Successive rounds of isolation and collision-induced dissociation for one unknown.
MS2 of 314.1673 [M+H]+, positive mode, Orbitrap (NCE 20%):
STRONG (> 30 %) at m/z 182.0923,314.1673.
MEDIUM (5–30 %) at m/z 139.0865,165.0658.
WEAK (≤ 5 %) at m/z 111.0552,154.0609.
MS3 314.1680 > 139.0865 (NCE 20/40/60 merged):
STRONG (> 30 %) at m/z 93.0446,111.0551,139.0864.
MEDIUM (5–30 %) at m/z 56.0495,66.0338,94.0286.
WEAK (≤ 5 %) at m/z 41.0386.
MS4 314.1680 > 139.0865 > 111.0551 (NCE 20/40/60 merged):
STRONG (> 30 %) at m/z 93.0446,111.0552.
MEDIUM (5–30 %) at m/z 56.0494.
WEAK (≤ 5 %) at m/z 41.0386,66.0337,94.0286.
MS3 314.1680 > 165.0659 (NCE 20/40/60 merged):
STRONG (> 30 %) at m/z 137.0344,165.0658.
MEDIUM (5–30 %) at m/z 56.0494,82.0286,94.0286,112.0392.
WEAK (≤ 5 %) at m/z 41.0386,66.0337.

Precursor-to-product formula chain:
C15H22F2N3O2+ -(C8H11F2NO)-> C7H11N2O+ -(C2H4)-> C5H7N2O+
C15H22F2N3O2+ -(C7H13F2N)-> C8H9N2O2+
What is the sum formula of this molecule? C15H21F2N3O2
Molecular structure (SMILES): CCOc1cccc(NC(=O)NC2(C)CCC(F)(F)CC2)n1
